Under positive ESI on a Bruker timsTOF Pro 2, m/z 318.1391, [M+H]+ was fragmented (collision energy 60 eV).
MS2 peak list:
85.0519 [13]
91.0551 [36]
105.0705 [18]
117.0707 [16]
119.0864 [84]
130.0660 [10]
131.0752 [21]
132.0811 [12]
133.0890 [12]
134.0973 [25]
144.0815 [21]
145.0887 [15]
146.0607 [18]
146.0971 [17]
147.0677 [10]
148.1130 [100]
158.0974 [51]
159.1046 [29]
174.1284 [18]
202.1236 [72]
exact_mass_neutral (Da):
317.1310
Formula, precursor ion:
C15H20N5OS+
Formula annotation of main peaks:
202.1236 C13H16NO+, 159.1046 C11H13N+, 158.0974 C11H12N+, 148.1130 C10H14N+, 119.0864 C9H11+
Which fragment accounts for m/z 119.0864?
C9H11+
Which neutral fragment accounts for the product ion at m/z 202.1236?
C2H4N4S
Candidate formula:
C15H19N5OS
What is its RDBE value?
9
Does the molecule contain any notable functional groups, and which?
lactam, aniline nitrogen, thioether, benzene ring
Connectivity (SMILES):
Cc1cc(C)c(N2CCC(Sc3nnc(N)[nH]3)C2=O)c(C)c1
